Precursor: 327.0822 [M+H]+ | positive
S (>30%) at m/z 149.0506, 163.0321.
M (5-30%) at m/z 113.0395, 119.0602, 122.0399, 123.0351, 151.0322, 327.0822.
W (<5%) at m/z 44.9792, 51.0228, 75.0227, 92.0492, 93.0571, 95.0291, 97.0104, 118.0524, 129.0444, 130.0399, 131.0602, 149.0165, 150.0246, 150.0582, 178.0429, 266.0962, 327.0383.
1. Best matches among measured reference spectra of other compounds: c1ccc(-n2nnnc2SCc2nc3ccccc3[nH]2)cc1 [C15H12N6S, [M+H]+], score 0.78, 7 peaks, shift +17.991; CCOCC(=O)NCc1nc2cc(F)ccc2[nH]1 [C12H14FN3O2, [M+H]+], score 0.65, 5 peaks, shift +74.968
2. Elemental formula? C15H11FN6S
3. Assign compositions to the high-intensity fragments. 163.0321 C8H7N2S+; 151.0322 C7H7N2S+; 119.0602 C7H7N2+
4. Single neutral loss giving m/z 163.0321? C7H5FN4
5. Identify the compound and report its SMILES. Fc1ccc(-n2nnnc2CSc2nc3ccccc3[nH]2)cc1
6. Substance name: 1H-benzimidazol-2-yl [1-(4-fluorophenyl)-1H-tetraazol-5-yl]methyl sulfide
7. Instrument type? Orbitrap ID-X
8. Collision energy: NCE 15/20/60 merged
